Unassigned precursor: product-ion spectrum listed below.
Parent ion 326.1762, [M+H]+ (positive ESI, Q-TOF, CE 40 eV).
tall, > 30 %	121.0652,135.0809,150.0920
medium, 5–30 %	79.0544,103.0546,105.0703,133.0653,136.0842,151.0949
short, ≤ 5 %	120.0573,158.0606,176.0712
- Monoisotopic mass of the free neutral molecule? 325.1678
- Elemental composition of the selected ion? C20H24NO3+
- Give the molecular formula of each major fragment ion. 150.0920 C9H12NO+, 135.0809 C9H11O+, 133.0653 C9H9O+, 121.0652 C8H9O+, 105.0703 C8H9+
- Deduce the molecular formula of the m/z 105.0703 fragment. C8H9+
- What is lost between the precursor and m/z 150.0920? C11H12O2
- Formula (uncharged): C20H23NO3
- How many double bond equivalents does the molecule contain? 10
- Which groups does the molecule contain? amide, phenol, methoxy, benzene ring
- SMILES: COc1cccc(C(C)CC(=O)N2CCc3ccc(O)cc3C2)c1
